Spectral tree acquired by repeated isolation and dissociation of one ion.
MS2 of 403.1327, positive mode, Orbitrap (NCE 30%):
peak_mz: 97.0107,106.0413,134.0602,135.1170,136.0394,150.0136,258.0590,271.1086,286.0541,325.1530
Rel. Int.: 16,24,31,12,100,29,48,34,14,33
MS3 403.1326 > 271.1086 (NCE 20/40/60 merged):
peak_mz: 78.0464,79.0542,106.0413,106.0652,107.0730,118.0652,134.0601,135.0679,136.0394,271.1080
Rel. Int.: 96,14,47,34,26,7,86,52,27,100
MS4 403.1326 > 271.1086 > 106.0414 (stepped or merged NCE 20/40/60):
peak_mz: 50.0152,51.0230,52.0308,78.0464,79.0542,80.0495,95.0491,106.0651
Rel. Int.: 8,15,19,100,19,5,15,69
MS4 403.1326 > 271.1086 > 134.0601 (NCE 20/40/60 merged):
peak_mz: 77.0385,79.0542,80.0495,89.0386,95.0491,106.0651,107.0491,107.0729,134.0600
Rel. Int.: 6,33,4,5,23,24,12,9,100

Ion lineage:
C20H23N2O5S+ -(C5H8O2S)-> C15H15N2O3+ -(C8H9N2O2)-> C7H6O+
C20H23N2O5S+ -(C5H8O2S)-> C15H15N2O3+ -(C7H7NO2)-> C8H8NO+
adduct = [M+H]+
formula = C20H22N2O5S
smiles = CCOC(=O)C1CSC(Cc2ccc(OCc3ccc([N+](=O)[O-])cc3)cc2)N1
